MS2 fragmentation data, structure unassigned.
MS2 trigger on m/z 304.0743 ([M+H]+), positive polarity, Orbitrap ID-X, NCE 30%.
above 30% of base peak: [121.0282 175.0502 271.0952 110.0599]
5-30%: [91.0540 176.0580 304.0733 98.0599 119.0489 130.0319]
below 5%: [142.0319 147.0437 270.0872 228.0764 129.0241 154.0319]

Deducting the [M+H]+ adduct from the precursor gives 304.0743 - 1.0073 = 303.0670 Da.
Only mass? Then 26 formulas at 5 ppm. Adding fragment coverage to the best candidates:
C8H14N7O2PS +1.0 ppm, 85%
C14H13N3O3S -2.4 ppm, 100%
C14H10FN3O4 +4.9 ppm, 81%
Highest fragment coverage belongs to C14H13N3O3S, which deviates by -2.4 ppm and has RDBE 10.
Breaking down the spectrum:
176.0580 C9H8N2O2+, loss of C5H6NOS
175.0502 C9H7N2O2+, loss of C5H7NOS
142.0319 C6H8NOS+, loss of C8H6N2O2
130.0319 C5H8NOS+, loss of C9H6N2O2
121.0282 C7H5O2+, loss of C7H9N3OS
110.0599 C6H8NO+, loss of C8H6N2O2S
98.0599 C5H8NO+, loss of C9H6N2O2S
Here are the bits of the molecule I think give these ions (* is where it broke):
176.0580 *CC1=NNC(=O)c2ccccc2O1
175.0502 *CC1=NNC(=O)c2ccccc2O1
142.0319 *CSc1nc(C)c(C)o1
130.0319 *Sc1nc(C)c(C)o1
Assigned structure Cc1nc(SCC2=NNC(=O)c3ccccc3O2)oc1C; molecular formula C14H13N3O3S.
